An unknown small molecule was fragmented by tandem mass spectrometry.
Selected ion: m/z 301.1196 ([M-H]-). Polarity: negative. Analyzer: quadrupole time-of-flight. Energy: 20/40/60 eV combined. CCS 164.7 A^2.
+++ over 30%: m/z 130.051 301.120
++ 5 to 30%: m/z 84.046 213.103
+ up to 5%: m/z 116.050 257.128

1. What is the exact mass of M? 302.1267
2. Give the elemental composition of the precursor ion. C16H17N2O4-
3. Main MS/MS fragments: 213.103 C13H13N2O-, 130.051 C5H8NO3-, 84.046 C4H6NO-
4. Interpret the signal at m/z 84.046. C4H6NO-
5. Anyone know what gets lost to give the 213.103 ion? C3H4O3
6. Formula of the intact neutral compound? C16H18N2O4
7. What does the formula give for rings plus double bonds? 9
8. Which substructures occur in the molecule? carboxylic acid, amide, benzene ring, indole, morpholine
9. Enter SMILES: O=C(O)C1CN(C(=O)CCc2c[nH]c3ccccc23)CCO1
